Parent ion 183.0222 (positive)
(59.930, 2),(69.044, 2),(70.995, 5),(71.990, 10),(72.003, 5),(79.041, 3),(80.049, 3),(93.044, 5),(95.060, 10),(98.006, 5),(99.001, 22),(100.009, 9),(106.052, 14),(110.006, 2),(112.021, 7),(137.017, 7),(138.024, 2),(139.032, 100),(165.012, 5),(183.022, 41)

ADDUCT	[M+H]+
FORMULA	C7H6N2O2S
FRAGMENTS	165.012 C7H5N2OS+, 139.032 C6H7N2S+, 137.017 C6H5N2S+
NEUTRAL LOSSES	H2O (water) to 165.012; CO2 (carbon dioxide) to 139.032; CH2O2 (formic acid (or H2O + CO)) to 137.017
GROUPS	carboxylic acid, imidazole, thiazole
SMILES	Cc1csc2ncc(C(=O)O)n12
INSTRUMENT	Orbitrap ID-X
COLLISION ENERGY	45% (normalized)
